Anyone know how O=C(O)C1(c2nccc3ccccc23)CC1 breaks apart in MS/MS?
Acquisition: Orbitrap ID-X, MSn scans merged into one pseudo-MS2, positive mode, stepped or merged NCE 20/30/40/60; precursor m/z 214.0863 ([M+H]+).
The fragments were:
up to 5%: [137.0386]
5 to 30%: [214.0863 196.0756 141.0699 140.0620 115.0542 113.0386 89.0385 87.0229 65.0385 63.0229]
over 30%: [168.0808 167.0730 166.0652 140.0495 139.0543]
